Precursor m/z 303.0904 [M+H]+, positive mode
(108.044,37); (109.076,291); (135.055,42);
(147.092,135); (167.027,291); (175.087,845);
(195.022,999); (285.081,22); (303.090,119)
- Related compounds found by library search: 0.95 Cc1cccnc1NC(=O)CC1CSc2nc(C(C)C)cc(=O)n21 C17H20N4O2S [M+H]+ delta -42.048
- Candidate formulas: C11H12F2N4O4 (+1.5 ppm), C14H14N4O2S (-2.1 ppm), C12H8F2N8 (-2.9 ppm), C14H11F5N2 (-3.7 ppm); 22 CHNOPSFCl formulas within 5 ppm
- Top-ranked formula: C14H14N4O2S
- What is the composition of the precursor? C14H15N4O2S+
- Substructure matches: amide; thioether; pyridine; pyrimidine
- Translate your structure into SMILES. Cc1ccnc(NC(=O)CC2CSc3nccc(=O)n32)c1
- MS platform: Orbitrap ID-X
- Collision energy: NCE 30
